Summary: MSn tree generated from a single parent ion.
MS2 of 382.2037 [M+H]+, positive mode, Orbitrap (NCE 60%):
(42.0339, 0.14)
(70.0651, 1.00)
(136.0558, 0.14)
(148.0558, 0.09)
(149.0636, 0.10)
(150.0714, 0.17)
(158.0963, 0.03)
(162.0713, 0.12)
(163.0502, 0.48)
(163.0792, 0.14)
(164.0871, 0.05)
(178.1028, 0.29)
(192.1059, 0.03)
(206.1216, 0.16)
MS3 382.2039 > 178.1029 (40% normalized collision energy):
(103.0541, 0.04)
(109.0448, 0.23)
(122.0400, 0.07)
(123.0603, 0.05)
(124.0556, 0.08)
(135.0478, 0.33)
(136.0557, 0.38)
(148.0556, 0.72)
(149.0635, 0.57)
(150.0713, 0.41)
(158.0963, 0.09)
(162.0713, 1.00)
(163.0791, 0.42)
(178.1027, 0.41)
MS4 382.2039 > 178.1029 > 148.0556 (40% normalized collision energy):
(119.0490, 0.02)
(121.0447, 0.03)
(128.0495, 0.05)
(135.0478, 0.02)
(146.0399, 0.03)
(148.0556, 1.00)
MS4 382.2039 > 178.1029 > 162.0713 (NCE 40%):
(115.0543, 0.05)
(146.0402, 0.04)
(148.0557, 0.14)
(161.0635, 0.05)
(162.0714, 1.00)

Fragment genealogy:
C21H25FN5O+ -(C10H12N4O)-> C11H13FN+ -(C2H6)-> C9H7FN+
C21H25FN5O+ -(C10H12N4O)-> C11H13FN+ -(CH4)-> C10H9FN+
1. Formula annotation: C21H24FN5O
2. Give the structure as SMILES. CC(NC(=O)c1cn2ccccc2n1)c1cc(F)ccc1N1CCN(C)CC1
